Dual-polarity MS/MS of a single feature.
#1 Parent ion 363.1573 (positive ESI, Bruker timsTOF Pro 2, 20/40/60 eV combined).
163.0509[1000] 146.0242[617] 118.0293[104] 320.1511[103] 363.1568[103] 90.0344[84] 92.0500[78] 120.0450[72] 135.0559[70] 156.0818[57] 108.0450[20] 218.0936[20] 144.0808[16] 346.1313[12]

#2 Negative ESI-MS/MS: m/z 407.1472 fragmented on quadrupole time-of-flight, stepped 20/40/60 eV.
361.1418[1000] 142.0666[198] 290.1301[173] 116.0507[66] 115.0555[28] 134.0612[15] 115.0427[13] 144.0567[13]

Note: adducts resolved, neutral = 362.1500 from 363.1573 as [M+H]+; 362.1490 from 407.1472 as [M+HCOO]-.
{"formula": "C19H18N6O2", "fragments": "from the [M+HCOO]- precursor, 361.1418 C19H17N6O2-, 142.0666 C10H8N-, 116.0507 C8H6N-", "smiles": "NC(=O)Nc1cccc(C(=O)N2CC(n3cc(-c4ccccc4)nn3)C2)c1", "name": "{3-[3-(4-phenyl-1H-1,2,3-triazol-1-yl)azetidine-1-carbonyl]phenyl}urea"}
